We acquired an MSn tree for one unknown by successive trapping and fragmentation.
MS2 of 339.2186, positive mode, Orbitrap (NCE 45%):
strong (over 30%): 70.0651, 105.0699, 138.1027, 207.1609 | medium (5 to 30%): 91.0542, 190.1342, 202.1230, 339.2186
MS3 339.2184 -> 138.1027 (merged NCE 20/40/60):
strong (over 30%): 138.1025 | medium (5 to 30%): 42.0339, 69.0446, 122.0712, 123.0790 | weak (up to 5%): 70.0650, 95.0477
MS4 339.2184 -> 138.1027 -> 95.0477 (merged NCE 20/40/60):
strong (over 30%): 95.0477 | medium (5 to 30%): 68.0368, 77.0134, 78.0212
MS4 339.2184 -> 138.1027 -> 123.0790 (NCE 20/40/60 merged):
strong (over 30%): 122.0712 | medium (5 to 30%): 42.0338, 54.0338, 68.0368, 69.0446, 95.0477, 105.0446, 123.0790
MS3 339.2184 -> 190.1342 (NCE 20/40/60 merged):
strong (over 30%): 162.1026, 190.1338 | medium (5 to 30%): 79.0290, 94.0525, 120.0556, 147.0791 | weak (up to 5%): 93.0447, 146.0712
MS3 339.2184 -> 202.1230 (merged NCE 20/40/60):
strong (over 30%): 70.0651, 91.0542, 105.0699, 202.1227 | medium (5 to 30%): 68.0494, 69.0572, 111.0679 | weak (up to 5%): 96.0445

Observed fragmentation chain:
C20H27N4O+ -(C13H15NO)-> C7H12N3+ -(C3H7)-> C4H5N3+
C20H27N4O+ -(C13H15NO)-> C7H12N3+ -(CH3)-> C6H9N3+
C20H27N4O+ -(C9H11NO)-> C11H16N3+
C20H27N4O+ -(C7H11N3)-> C13H16NO+
1. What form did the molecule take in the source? [M+H]+
2. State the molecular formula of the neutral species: C20H26N4O
3. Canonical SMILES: CC(C)c1nccc(NC2CCN(C(=O)CCc3ccccc3)C2)n1
